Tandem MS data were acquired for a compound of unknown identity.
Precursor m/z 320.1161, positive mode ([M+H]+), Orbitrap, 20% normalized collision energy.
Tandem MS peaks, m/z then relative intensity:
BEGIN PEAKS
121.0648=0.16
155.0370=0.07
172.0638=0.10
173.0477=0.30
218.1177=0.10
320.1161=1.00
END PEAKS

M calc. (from [M+H]+): 320.1161 - 1.0073 = 319.1088 Da
Formula: C16H18ClN3O2, +0.2 ppm, RDBE 9 (one of 25 candidates at 5 ppm).
Diagnostic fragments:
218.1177 C13H16NO2+, loss of C3H3ClN2
172.0638 C7H11ClN3+, loss of C9H8O2
155.0370 C7H8ClN2+, loss of C9H11NO2
121.0648 C8H9O+, loss of C8H10ClN3O
Q: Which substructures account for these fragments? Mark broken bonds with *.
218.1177 *CC1CN(C(=O)Cc2ccccc2OC)C1
172.0638 *N1CC(Cn2cc(Cl)cn2)C1
155.0370 *CC(C*)Cn1cc(Cl)cn1
121.0648 *Cc1ccccc1OC
Answer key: 1-{3-[(4-chloro-1H-pyrazol-1-yl)methyl]azetidin-1-yl}-2-(2-methoxyphenyl)ethan-1-one (C16H18ClN3O2); SMILES COc1ccccc1CC(=O)N1CC(Cn2cc(Cl)cn2)C1
